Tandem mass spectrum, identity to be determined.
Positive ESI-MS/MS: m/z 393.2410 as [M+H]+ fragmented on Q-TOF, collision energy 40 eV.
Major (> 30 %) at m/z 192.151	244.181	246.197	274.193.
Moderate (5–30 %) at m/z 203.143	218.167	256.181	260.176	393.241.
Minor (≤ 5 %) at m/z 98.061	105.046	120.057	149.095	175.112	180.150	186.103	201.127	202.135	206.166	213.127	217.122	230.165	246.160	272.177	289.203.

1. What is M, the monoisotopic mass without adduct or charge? 392.2325
2. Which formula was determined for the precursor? C22H29N6O+
3. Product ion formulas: 246.197 C15H24N3+, 244.181 C15H22N3+, 218.167 C13H20N3+, 202.135 C12H16N3+, 192.151 C11H18N3+
4. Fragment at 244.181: C15H22N3+
5. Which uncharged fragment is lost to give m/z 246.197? C7H5N3O
6. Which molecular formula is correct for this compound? C22H28N6O
7. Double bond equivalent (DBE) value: 12
8. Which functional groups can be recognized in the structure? aniline nitrogen, pyridine, piperidine, pyrimidine
9. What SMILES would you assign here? n1c(-c2ccccn2)noc1C1CCN(c2nc(C)c(CC(C)C)c(C)n2)CC1
